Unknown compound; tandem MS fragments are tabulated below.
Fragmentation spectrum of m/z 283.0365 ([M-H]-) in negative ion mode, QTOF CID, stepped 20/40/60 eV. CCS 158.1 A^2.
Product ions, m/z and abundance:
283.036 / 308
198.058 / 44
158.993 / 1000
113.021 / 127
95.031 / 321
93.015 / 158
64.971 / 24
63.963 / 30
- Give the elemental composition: C12H10F2N2O2S
- Structure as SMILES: O=S(=O)(NCc1ccccn1)c1ccc(F)cc1F
